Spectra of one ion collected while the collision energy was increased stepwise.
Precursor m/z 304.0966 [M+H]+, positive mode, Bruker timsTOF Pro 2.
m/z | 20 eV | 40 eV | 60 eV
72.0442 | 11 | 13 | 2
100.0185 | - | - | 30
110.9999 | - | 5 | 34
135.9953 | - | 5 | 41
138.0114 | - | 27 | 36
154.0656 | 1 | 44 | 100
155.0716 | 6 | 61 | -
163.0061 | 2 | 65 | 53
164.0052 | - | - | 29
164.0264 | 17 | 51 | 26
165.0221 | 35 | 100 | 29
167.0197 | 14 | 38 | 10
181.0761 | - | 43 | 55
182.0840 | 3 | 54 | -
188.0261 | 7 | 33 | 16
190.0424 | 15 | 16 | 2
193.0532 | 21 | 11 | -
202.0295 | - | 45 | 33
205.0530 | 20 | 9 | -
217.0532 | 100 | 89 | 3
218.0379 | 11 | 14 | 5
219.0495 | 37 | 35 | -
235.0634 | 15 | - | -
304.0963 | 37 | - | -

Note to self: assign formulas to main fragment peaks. 235.0634 C12H12ClN2O+; 218.0379 C12H9ClNO+; 217.0532 C12H10ClN2+; 205.0530 C11H10ClN2+; 193.0532 C10H10ClN2+; 190.0424 C11H9ClN+; 188.0261 C11H7ClN+; 182.0840 C12H10N2+
Predicted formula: C14H14ClN5O
Tentative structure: N#Cc1cc(Cl)ccc1N1CCC(O)(Cn2ccnn2)C1
